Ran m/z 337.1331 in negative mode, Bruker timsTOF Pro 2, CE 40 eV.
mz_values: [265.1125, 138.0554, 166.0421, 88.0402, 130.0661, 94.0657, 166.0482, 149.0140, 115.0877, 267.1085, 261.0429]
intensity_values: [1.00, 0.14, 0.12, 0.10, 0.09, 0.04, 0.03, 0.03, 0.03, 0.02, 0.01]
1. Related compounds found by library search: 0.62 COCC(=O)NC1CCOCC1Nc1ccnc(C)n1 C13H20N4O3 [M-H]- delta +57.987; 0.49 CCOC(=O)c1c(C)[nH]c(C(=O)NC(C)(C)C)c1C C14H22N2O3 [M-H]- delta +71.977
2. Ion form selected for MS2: [M-H]-
3. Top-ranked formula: C17H23ClN2O3
4. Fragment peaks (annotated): 265.1125 C14H18ClN2O-; 166.0421 C9H9ClN-; 138.0554 C7H8NO2-; 130.0661 C9H8N-; 94.0657 C6H8N-; 88.0402 C3H6NO2-
5. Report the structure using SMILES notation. c1ccc(Cl)cc1C1CC1NC(=O)C(NC(=O)COC)C(C)C
